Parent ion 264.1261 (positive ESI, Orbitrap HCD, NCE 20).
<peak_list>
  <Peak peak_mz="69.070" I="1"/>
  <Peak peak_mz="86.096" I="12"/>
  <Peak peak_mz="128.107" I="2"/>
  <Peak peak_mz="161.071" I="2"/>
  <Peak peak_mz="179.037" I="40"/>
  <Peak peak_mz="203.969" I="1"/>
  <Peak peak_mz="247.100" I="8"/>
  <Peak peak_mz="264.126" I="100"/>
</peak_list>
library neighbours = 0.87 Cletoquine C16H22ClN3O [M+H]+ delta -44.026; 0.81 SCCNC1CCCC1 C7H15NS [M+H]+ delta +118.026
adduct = [M+H]+
candidate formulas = C14H18ClN3 (-0.4 ppm), C9H15F2N5O2 (-2.1 ppm), C12H22FNS2 (+4.0 ppm), C11H19ClFN3O (-4.7 ppm); 7 CHNOPSFCl formulas within 5 ppm
formula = C14H18ClN3
fragments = 247.100 C14H16ClN2+, 179.037 C9H8ClN2+, 86.096 C5H12N+
neutral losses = H3N (ammonia) to 247.100
groups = primary amine, benzene ring, pyridine, aryl chloride
name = Didesethyl Chloroquine
smiles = CC(CCCN)Nc1ccnc2cc(Cl)ccc12
